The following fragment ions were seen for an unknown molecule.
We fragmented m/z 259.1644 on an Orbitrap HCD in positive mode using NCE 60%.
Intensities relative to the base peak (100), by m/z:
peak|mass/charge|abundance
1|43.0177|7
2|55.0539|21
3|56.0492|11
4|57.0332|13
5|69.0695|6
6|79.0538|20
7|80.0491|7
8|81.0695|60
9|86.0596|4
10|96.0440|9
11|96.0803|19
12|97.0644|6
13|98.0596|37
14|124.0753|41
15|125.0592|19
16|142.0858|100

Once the [M+H]+ adduct is accounted for, M = 259.1644 - 1.0073 = 258.1571 Da.
For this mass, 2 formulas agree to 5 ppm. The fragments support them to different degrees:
C13H23FN2S +2.0 ppm, 38%
C12H22N2O4 -3.2 ppm, 100%
Anyone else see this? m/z 142.0858 fits C7H12NO2+ from C12H22N2O4 but nothing from C13H23FN2S.
The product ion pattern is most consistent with C12H22N2O4 (mass error -3.2 ppm, RDBE 3).
Interpreting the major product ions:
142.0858 C7H12NO2+, loss of C5H11NO2
125.0592 C7H9O2+, loss of C5H14N2O2
124.0753 C7H10NO+, loss of C5H13NO3
98.0596 C5H8NO+, loss of C7H15NO3
96.0803 C6H10N+, loss of C6H13NO4
81.0695 C6H9+, loss of C6H14N2O4
79.0538 C6H7+, loss of C6H16N2O4
57.0332 C3H5O+, loss of C9H18N2O3
55.0539 C4H7+, loss of C8H16N2O4
These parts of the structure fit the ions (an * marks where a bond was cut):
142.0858 *C(CO)CC1CCNC1=O
124.0753 *CC(*)CC1CCNC1=O
98.0596 *CC1CCNC1=O
55.0539 *C(C)(C)C
This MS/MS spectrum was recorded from CC(C)(C)OC(=O)NC(CO)CC1CCNC1=O, which has the formula C12H22N2O4.
